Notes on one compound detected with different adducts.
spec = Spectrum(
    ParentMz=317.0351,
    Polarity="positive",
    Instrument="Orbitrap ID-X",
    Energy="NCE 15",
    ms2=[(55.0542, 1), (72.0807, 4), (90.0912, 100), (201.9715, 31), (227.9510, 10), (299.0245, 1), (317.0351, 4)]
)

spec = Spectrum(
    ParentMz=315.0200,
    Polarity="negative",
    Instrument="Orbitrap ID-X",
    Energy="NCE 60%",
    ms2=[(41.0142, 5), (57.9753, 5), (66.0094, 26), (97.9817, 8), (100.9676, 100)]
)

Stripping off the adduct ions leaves 316.0278 from 317.0351 as [M+H]+; 316.0273 from 315.0200 as [M-H]-.
{"formula": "C8H11F3N4O2S2", "fragments": "from the [M+H]+ precursor, 227.9510 C4HF3N3OS2+; 201.9715 C3H3F3N3S2+; 90.0912 C4H12NO+; 72.0807 C4H10N+", "smiles": "CC(CO)CNC(=O)Nc1nnc(SC(F)(F)F)s1"}
